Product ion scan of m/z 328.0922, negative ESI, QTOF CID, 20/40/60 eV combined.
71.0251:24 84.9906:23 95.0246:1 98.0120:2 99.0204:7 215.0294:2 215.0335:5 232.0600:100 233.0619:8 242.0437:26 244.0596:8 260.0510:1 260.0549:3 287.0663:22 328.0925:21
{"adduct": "[M-H]-", "candidate_formulas": "C14H14F3N3O3 (+2.3 ppm), C13H19ClF3NO3 (-3.3 ppm), C10H13F2N9S (+3.7 ppm), C10H21FN3O4PS (+6.2 ppm); 61 CHNOPSFCl formulas within 10 ppm", "formula": "C14H14F3N3O3", "precursor_ion": "C14H13F3N3O3-", "smiles": "Cc1noc(CNC(=O)CCc2ccc(OC(F)(F)F)cc2)n1"}
